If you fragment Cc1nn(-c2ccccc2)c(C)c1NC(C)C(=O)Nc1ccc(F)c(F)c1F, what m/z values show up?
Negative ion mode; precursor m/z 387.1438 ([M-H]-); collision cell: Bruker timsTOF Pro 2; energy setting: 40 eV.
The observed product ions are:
large (30-100%):
144.0266 146.0225 [C6H3F3N-] 154.0108 [C7H2F2NO-]
medium (5-30%):
143.0189 181.0347 182.0428 [C9H6F2NO-]
small (0-5%):
106.0109 180.0255
Ion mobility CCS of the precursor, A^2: 194.4
